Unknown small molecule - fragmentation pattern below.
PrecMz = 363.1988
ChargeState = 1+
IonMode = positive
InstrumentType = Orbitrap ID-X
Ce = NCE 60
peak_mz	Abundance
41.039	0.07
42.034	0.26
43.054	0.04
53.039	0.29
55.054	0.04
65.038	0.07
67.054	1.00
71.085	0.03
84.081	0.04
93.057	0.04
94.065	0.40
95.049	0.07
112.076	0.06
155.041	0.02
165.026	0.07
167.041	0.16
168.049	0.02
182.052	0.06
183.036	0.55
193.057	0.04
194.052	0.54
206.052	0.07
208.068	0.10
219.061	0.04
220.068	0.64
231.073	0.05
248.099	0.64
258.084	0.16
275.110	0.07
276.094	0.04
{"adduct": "[M+H]+", "neutral_mass": "362.1918", "precursor_ion": "C19H25F2N4O+", "formula": "C19H24F2N4O", "rdbe": "9", "groups": "amide, aniline nitrogen, benzene ring, piperidine, aryl fluoride", "smiles": "CCCC(C)NC(=O)C1CCCN(c2cnc3cc(F)c(F)cc3n2)C1"}
